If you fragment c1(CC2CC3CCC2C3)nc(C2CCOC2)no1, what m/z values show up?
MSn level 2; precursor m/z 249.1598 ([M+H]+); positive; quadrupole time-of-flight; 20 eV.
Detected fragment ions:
249.1605|100 "C14H21N2O2+"
154.1228|7
137.0968|5
113.0712|56 "C5H9N2O+"
109.1015|16 "C8H13+"
96.0447|8
95.0858|8 "C7H11+"
83.0607|9 "C4H7N2+"
67.0550|2 "C5H7+"
Ion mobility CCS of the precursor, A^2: 158.6
